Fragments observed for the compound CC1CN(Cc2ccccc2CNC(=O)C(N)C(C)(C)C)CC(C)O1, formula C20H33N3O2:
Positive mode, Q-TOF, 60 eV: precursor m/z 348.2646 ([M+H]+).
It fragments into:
# major
120.081,105.071,118.066,188.144,86.097,93.070,158.097,91.055
# moderate
172.113,77.039,173.120,103.054,117.058,218.156,79.055
# minor
130.065
Ion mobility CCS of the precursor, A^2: 184.5
